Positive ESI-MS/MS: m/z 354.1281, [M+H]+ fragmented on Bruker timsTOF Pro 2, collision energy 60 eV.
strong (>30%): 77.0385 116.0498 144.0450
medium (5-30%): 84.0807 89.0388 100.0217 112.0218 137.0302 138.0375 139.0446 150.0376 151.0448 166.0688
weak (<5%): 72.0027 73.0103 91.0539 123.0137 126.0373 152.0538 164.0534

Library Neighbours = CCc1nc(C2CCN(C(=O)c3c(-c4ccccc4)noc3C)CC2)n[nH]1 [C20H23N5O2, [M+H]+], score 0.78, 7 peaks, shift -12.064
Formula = C19H19N3O2S
Diagnostic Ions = 84.0807 = tetrahydropyridinium (piperidine type); 77.0385 = phenyl
Groups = amide; benzene ring; piperidine; thiazole
Smiles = Cc1csc(C2CCCCN2C(=O)c2cc(-c3ccccc3)no2)n1
Name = 2-(4-methyl-1,3-thiazol-2-yl)-1-(3-phenyl-1,2-oxazole-5-carbonyl)piperidine
